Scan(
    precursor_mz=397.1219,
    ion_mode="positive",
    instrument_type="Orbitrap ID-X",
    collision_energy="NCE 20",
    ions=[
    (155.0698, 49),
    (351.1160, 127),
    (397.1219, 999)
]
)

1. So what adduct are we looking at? [M+H]+
2. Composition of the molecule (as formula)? C21H20N2O4S
3. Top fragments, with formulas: 351.1160 C20H19N2O2S+
4. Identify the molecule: EiM08-12838
5. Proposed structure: COc1cccc(-c2nc(C)c(C(=O)NC(Cc3ccccc3)C(=O)O)s2)c1
